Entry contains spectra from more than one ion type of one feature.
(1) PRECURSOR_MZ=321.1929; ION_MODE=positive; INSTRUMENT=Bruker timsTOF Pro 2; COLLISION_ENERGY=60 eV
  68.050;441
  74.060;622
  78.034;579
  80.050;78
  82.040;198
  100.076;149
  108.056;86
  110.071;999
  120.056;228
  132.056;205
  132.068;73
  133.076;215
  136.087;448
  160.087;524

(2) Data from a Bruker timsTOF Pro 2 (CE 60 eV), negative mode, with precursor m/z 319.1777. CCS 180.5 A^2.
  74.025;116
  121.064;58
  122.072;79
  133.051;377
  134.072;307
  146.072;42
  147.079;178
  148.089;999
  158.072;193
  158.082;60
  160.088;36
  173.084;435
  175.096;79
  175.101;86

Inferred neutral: 320.1856 from 321.1929 as [M+H]+, 320.1850 from 319.1777 as [M-H]-
FORMULA: C16H24N4O3
FRAGMENTS: from the [M+H]+ precursor, 160.087 C9H10N3+, 136.087 C7H10N3+, 110.071 C5H8N3+, 78.034 C5H4N+, 74.060 C3H8NO+
SMILES: COC1CC(c2nc(C3CC3)n[nH]2)N(C(=O)COCC2CC2)C1
NAME: 1-[(2S,4R)-2-(3-cyclopropyl-1H-1,2,4-triazol-5-yl)-4-methoxypyrrolidin-1-yl]-2-(cyclopropylmethoxy)ethan-1-one
